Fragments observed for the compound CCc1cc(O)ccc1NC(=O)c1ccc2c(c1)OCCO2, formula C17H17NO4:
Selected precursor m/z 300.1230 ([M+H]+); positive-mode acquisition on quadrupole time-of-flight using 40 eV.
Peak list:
strong (>30%): 163.0398 [C9H7O3+]
medium (5-30%): 107.0132 [C6H3O2+] 135.0447 [C8H7O2+] 136.0762 [C8H10NO+] 137.0604 [C8H9O2+] 146.0606 [C9H8NO+]
weak (<5%): 91.0545 [C7H7+]
